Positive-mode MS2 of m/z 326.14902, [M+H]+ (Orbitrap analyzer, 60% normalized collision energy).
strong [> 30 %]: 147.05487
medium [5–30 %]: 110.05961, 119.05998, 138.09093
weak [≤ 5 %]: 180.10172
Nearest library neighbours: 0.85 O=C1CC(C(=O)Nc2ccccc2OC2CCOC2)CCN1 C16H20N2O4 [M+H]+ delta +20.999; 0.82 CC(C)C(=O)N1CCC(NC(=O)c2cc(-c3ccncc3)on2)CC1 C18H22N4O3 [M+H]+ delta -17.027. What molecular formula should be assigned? C18H19N3O3. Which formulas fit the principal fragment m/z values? 147.05487 C8H7N2O+, 138.09093 C8H12NO+, 119.05998 C7H7N2+, 110.05961 C6H8NO+. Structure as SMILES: CCOc1ccc(NC(=O)CC2Nc3ccccc3NC2=O)cc1.
